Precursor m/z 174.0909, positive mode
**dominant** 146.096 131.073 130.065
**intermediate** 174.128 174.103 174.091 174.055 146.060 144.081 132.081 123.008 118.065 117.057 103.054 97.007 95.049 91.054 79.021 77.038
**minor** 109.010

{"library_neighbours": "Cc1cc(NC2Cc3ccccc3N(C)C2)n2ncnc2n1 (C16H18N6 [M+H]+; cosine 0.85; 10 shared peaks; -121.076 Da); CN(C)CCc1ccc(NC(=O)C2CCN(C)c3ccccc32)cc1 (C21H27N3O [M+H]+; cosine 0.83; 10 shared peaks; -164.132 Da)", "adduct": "[M+H-H2O]+", "candidate_formulas": "C6H14ClN5 (+2.2 ppm), C11H13NO2 (-2.3 ppm)", "formula": "C11H13NO2", "fragments": "146.096 C10H12N+, 131.073 C9H9N+, 130.065 C9H8N+", "diagnostic_ions": "91.054 = benzyl/tropylium; 77.038 = phenyl", "smiles": "CN1CC(C(=O)O)Cc2ccccc21", "instrument": "Orbitrap ID-X, MSn scans merged into one pseudo-MS2", "collision_energy": "stepped or merged NCE 20/30/40/60"}
